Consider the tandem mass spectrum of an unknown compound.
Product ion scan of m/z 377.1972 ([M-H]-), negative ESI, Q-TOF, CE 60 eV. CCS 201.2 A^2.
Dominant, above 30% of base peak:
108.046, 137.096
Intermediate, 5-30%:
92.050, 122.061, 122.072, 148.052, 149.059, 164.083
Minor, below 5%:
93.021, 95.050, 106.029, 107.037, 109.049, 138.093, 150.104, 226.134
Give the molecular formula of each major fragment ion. 164.083 C8H10N3O-, 122.061 C7H8NO-, 108.046 C6H6NO-, 92.050 C6H6N-. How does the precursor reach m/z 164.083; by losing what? C14H15NO. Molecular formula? C22H26N4O2. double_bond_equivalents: 12. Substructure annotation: amide; benzene ring; pyridine; pyrazole. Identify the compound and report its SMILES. Cc1ccn(CC(=O)Nc2cc(C(C)(C)C)nn2Cc2ccccc2)c(=O)c1.
